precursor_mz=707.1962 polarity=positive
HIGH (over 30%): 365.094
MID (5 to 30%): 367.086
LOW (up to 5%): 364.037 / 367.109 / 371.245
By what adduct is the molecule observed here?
[2M+Na]+
Neutral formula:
C18H18N2O3S
MS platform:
Bruker timsTOF Pro 2
Which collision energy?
20 eV
Collision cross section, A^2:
258.9
